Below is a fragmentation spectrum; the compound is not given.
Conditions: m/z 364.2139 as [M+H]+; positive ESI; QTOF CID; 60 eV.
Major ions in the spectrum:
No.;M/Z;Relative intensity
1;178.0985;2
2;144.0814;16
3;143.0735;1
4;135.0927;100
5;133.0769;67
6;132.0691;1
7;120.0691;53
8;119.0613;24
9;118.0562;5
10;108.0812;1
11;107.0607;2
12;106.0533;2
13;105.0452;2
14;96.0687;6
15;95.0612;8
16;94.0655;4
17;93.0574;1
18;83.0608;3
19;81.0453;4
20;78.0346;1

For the [M+H]+ case the neutral comes to 364.2139 - 1.0073 = 363.2066 Da.
Candidates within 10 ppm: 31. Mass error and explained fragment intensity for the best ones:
C18H26FN5O2 -1.2 ppm, 98%
C21H25N5O +2.0 ppm, 98%
C19H30N3O2P -2.6 ppm, 98%
C20H30ClN3O -3.1 ppm, 98%
Rather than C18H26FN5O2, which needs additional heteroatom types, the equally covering C21H25N5O is selected (+2.0 ppm, RDBE 12).
Here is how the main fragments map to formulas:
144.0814 C10H10N+, loss of C11H16N4O
135.0927 C8H11N2+, loss of C13H15N3O
133.0769 C8H9N2+, loss of C13H17N3O
120.0691 C7H8N2+, loss of C14H18N3O
119.0613 C7H7N2+, loss of C14H19N3O
96.0687 C5H8N2+, loss of C16H18N3O
95.0612 C5H7N2+, loss of C16H19N3O
81.0453 C4H5N2+, loss of C17H21N3O
So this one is N-[cyclopropyl(1-methyl-1H-imidazol-2-yl)methyl]-1H,2H,3H,4H,5H-[1,4]diazepino[1,2-a]indole-2-carboxamide, C21H25N5O, with SMILES c1c2n(c3ccccc13)CCCN(C(=O)NC(c1nccn1C)C1CC1)C2.
